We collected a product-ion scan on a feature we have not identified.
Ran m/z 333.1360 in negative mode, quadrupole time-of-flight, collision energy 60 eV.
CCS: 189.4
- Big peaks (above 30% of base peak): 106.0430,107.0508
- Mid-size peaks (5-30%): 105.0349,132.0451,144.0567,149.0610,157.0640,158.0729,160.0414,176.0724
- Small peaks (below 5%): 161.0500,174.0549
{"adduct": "[M-H]-", "formula": "C19H18N4O2", "groups": "amide, phenol, benzene ring", "smiles": "Oc1cc(C(=O)N2CCn3c(nnc3-c3ccccc3)C2)ccc1C"}
